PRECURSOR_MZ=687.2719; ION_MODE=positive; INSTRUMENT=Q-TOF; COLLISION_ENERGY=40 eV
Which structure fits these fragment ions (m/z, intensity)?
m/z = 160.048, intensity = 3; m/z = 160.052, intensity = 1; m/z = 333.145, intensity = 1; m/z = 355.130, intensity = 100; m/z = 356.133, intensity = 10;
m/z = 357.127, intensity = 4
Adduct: [2M+Na]+
Formula: C17H21ClN4O
Fragments: 160.048 C6H7N3NaO+
Smiles: Cc1cc(NC(=O)N2CCC(c3cccc(Cl)c3)CC2)nn1C
